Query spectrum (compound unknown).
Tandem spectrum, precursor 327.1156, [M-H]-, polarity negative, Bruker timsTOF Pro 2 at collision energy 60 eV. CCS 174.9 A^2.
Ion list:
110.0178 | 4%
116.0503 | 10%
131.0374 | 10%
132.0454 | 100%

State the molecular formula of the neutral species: C18H17FN2O3. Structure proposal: N1(CCNC(=O)c2ccc(F)c(OC)c2)C(=O)Cc2ccccc21.
